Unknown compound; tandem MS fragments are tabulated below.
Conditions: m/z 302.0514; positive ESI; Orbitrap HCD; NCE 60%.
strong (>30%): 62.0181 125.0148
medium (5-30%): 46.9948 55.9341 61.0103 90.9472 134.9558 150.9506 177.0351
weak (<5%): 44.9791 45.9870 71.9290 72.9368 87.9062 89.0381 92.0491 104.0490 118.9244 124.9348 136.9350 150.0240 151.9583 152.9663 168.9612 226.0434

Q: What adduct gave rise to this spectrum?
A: [M+H]+
Q: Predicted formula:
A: C15H12ClN3S
Q: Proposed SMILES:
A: Clc1cccc(CSc2ncn(-c3ccccc3)n2)c1
